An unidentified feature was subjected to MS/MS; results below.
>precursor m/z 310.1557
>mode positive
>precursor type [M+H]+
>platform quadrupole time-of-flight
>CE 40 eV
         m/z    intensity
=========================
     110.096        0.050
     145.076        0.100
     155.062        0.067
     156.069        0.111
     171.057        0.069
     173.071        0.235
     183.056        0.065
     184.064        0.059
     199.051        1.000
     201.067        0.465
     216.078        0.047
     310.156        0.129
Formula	C18H19N3O2
Smiles	O=C(c1cccnc1Oc1cccnc1)N1CC2CCCC2C1
Name	3-{octahydrocyclopenta[c]pyrrole-2-carbonyl}-2-(pyridin-3-yloxy)pyridine
